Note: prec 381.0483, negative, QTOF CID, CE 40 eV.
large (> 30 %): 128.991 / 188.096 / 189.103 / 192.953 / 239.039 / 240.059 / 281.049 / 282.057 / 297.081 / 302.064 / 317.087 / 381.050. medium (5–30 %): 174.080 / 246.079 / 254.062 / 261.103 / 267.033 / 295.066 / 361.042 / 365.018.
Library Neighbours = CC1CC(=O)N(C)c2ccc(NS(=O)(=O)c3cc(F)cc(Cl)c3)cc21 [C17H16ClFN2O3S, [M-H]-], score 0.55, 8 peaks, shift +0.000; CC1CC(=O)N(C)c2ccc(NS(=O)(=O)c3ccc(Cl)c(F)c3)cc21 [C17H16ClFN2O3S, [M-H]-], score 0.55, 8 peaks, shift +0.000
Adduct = [M-H]-
Neutral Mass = 382.0554
Formula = C17H16ClFN2O3S
Fragments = 302.064 C16H13FNO2S-; 189.103 C11H13N2O-; 188.096 C11H12N2O-
Rdbe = 10
Smiles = CC1CC(=O)N(C)c2ccc(NS(=O)(=O)c3cccc(Cl)c3F)cc21
